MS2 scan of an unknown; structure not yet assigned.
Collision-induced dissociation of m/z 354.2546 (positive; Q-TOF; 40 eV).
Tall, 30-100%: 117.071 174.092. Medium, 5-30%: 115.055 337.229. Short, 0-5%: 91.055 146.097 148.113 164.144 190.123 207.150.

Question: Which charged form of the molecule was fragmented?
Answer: [M+H]+
Question: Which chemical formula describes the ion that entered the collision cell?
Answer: C22H32N3O+
Question: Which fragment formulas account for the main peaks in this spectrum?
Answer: 337.229 C22H29N2O+; 190.123 C12H16NO+; 174.092 C11H12NO+; 148.113 C10H14N+; 117.071 C9H9+; 115.055 C9H7+
Question: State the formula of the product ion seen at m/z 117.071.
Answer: C9H9+
Question: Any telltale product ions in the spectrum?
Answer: 91.055 = benzyl/tropylium
Question: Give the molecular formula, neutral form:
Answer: C22H31N3O
Question: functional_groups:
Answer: primary amine; urea; benzene ring
Question: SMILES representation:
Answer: CN(C(=O)NCC1(N)C2CC3CC(C2)CC1C3)C1Cc2ccccc2C1
